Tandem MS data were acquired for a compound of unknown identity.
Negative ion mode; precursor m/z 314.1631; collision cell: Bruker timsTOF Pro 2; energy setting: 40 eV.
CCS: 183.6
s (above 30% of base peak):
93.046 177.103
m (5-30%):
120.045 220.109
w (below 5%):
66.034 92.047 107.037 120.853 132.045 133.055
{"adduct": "[M-H]-", "formula": "C16H21N5O2", "smiles": "c1(O)cccc(N2CCN(C(=O)NC(C)c3cn[nH]c3)CC2)c1"}
